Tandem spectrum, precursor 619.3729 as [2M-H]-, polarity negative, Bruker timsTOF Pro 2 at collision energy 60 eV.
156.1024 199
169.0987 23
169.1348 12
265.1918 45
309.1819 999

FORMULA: C16H26N2O4
FRAGMENTS: 309.1819 C16H25N2O4-, 265.1918 C15H25N2O2-, 156.1024 C8H14NO2-
SMILES: O=C(O)CCC1CCN(C(=O)CN2CCCCCC2=O)CC1
